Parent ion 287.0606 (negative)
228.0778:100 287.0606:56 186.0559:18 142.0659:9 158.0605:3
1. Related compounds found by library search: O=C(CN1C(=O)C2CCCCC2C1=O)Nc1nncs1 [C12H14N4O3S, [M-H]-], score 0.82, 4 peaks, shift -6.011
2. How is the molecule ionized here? [M-H]-
3. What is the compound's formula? C13H12N4O2S
4. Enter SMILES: O=C(CN1CCc2ccccc2C1=O)Nc1nncs1
5. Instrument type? Bruker timsTOF Pro 2
6. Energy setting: 20/40/60 eV combined
7. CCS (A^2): 238.4
